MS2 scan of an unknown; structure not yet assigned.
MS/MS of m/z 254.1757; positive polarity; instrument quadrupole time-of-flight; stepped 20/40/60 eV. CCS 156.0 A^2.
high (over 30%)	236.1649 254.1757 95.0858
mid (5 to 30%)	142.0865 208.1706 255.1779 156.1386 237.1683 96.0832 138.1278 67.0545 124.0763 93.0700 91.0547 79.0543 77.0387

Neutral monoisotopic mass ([M+H]+): 254.1757 - 1.0073 = 253.1684 Da
Within 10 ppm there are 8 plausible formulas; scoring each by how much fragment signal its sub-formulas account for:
C7H23N7OS -0.2 ppm, 32%
C14H23NO3 +2.5 ppm, 83%
C9H24ClN5O +5.9 ppm, 32%
C8H24N5O2P +6.6 ppm, 32%
C12H20FN5 -7.3 ppm, 28%
Alternative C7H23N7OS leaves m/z 208.1706 unexplained; C14H23NO3 annotates it as C13H22NO+.
Taking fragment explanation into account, C14H23NO3 ranks highest (+2.5 ppm; RDBE 4).
So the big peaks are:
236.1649 C14H22NO2+, loss of water (H2O)
208.1706 C13H22NO+, loss of CH2O2
156.1386 C9H18NO+, loss of C5H6O2
142.0865 C7H12NO2+, loss of C7H12O
138.1278 C9H16N+, loss of C5H8O3
124.0763 C7H10NO+, loss of C7H14O2
95.0858 C7H11+, loss of C7H13NO3
93.0700 C7H9+, loss of C7H15NO3
67.0545 C5H7+, loss of C9H17NO3
Structural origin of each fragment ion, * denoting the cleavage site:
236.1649 *C(C)(C=C)C(=O)N1CCOC2(CCCCC2)C1
156.1386 *N1CCOC2(CCCCC2)C1
95.0858 *CC1(*)CCCCC1
93.0700 *CC1(*)CCCCC1
Pretty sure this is C=CC(C)(O)C(=O)N1CCOC2(CCCCC2)C1 - formula checks out as C14H23NO3.
